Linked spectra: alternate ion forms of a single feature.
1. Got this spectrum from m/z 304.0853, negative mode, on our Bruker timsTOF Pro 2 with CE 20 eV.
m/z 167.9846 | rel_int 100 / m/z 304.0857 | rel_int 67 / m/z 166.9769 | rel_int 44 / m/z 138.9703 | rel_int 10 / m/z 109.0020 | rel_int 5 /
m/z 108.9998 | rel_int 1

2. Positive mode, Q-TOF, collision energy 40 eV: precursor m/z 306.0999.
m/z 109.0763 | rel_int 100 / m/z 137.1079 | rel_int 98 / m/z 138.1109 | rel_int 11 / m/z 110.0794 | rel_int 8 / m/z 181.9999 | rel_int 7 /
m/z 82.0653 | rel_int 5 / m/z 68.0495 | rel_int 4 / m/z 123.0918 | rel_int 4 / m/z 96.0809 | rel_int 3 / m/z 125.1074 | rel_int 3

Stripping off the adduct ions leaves 305.0926 from 304.0853 as [M-H]-; 305.0926 from 306.0999 as [M+H]+.
Best-fit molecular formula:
C11H14F3N5S
Fragment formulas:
from the [M+H]+ precursor, 181.9999 C4H3F3N3S+; 137.1079 C8H13N2+; 123.0918 C7H11N2+; 109.0763 C6H9N2+
Structure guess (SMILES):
CCn1nc(C)c(CNc2nnc(C(F)(F)F)s2)c1C
